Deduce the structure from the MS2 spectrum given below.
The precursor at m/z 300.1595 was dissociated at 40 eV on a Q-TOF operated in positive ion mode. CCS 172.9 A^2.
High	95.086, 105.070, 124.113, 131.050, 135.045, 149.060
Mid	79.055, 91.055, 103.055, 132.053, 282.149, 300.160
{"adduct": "[M+H]+", "formula": "C18H21NO3", "smiles": "O=C(O)c1ccc(CCC(=O)N2CC3CC=CCC3C2)cc1"}
